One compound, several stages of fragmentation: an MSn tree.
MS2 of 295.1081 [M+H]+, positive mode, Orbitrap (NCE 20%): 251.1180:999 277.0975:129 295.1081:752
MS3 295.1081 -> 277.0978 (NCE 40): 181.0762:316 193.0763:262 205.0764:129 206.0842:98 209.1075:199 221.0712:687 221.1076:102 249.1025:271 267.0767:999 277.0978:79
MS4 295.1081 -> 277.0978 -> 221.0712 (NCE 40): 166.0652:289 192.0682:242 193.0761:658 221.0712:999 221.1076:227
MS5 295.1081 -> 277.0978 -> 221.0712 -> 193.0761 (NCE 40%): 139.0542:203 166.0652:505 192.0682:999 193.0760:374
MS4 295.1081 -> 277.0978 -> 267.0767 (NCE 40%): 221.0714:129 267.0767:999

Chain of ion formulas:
C17H15N2O3+ -(H2O)-> C17H13N2O2+ -(C3H4O)-> C14H9N2O+ -(CO)-> C13H9N2+
{"formula": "C17H14N2O3", "smiles": "CCn1cc(C(=O)O)c(=O)c2ccc(-c3ccncc3)cc21", "name": "Rosoxacin"}
